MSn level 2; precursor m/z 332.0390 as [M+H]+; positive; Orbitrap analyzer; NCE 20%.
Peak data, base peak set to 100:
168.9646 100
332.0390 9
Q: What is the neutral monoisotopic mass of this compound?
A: 331.0320
Q: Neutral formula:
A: C15H14BrN3O
Q: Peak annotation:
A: 168.9646 C7H6Br+
Q: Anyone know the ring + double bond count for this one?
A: 10
Q: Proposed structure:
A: O=C(NCc1ccc(Br)cc1)c1cc(C2CC2)ncn1
